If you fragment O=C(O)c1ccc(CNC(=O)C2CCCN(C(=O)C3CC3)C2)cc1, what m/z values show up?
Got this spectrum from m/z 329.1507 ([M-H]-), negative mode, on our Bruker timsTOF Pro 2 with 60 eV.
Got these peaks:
- dominant (> 30 %): 84.045 [C4H6NO-],152.108 [C9H14NO-]
- intermediate (5–30 %): 67.020 [C4H3O-],108.045 [C6H6NO-],110.061 [C6H8NO-],127.088 [C6H11N2O-],129.072,132.047 [C8H6NO-],148.076 [C9H10NO-],195.113
- minor (≤ 5 %): 83.053,195.119,217.137 [C13H17N2O-]
